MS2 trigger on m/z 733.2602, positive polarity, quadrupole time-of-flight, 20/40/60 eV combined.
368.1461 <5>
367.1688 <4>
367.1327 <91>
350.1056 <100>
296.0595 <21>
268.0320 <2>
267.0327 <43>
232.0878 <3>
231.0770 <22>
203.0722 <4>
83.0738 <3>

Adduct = [2M+H]+
Formula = C17H22N2O5S
Smiles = CCOC(=O)c1oc2ccc(S(=O)(=O)N3CCCC(N)C3)cc2c1C
